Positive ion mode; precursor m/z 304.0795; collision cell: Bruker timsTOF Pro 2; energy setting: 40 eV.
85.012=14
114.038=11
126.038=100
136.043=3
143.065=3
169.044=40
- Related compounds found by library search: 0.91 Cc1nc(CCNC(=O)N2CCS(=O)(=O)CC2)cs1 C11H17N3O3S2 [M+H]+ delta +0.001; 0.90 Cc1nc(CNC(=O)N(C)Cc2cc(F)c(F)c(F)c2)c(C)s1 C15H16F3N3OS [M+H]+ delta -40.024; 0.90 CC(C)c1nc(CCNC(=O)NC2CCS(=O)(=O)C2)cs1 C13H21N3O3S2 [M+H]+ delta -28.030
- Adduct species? [M+H]+
- What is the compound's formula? C11H17N3O3S2
- Identify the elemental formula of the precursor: C11H18N3O3S2+
- Top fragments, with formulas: 169.044 C7H9N2OS+, 143.065 C6H11N2S+, 136.043 C4H10NO2S+, 126.038 C6H8NS+, 114.038 C5H8NS+
- Anyone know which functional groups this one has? sulfone, urea, thiazole
- Compound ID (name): 1-(1,1-dioxo-1lambda6-thiolan-3-yl)-3-[2-(2-methyl-1,3-thiazol-4-yl)ethyl]urea
- Output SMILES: Cc1nc(CCNC(=O)NC2CCS(=O)(=O)C2)cs1
